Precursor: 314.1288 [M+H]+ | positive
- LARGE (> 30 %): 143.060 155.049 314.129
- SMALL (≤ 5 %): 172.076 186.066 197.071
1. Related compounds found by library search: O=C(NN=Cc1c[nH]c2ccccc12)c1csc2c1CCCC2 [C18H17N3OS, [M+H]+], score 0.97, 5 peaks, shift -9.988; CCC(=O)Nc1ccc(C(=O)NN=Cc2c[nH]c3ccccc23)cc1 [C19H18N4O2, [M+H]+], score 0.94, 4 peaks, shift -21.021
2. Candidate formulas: C20H15N3O (0.0 ppm), C12H25ClNO4P (+1.8 ppm), C11H24ClN3O3S (-3.7 ppm), C15H15F4N3 (+4.2 ppm); 20 CHNOPSFCl formulas within 5 ppm
3. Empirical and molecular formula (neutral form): C20H15N3O
4. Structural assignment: O=C(NN=Cc1c[nH]c2ccccc12)c1cccc2ccccc12
5. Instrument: Orbitrap ID-X
6. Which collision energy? NCE 20
